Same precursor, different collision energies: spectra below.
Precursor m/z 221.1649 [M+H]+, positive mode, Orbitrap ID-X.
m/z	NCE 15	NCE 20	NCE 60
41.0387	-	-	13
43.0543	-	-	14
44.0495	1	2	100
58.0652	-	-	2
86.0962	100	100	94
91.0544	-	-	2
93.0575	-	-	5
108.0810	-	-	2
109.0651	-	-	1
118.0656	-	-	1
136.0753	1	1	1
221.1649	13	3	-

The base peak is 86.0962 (C5H12N+) when the collision energy is low and 44.0495 (C2H6N+) when it is high.
{"fragments": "86.0962 C5H12N+; 44.0495 C2H6N+; 43.0543 C3H7+; 41.0387 C3H5+", "formula": "C13H20N2O", "smiles": "c1cccc(NC(=O)C(C)NCCC)c1C", "name": "prilocaine"}
